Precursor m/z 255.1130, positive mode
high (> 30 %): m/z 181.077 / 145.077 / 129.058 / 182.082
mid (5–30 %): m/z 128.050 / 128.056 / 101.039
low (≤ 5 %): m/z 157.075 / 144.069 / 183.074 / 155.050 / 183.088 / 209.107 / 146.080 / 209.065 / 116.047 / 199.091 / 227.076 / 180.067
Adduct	[M+H-H2O]+
Candidate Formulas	C15H16N2O3 (+0.7 ppm), C12H20ClF3O (+3.0 ppm), C13H13FN6 (-8.4 ppm), C8H21N2O6P (+9.4 ppm), C13H15F3N2O (+9.7 ppm); 28 CHNOPSFCl formulas within 10 ppm
Formula	C15H16N2O3
Fragments	181.077 C12H9N2+; 145.077 C9H9N2+; 129.058 C9H7N+
Groups	ester, amide, benzene ring, pyridine
Smiles	CCOC(=O)CCC(=O)Nc1cccc2cccnc12
Instrument	Bruker timsTOF Pro 2
Collision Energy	40 eV
Ccs	153.2
